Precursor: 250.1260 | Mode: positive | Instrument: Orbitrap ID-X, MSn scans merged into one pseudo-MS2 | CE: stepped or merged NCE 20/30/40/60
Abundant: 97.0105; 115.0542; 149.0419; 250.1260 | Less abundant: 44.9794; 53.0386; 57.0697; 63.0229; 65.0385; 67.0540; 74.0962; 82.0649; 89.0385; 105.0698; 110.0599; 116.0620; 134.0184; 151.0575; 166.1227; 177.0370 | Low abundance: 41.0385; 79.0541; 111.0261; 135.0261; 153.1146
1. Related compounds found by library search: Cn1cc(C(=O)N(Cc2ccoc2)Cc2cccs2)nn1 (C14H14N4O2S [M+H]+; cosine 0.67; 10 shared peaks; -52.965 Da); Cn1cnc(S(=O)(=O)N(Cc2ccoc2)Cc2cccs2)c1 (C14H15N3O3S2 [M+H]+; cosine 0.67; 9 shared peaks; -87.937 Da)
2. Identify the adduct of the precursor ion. [M+H]+
3. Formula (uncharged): C14H19NOS
4. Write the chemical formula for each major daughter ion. 149.0419 C9H9S+, 97.0105 C5H5S+, 57.0697 C4H9+
5. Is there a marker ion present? 57.0697 = butyl cation
6. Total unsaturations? 6
7. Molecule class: Fatty Acyls / Fatty amides
8. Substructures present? amide, thiophene
9. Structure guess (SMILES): CC(C)CNC(=O)C=CC=CCc1cccs1
10. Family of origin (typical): Asteraceae
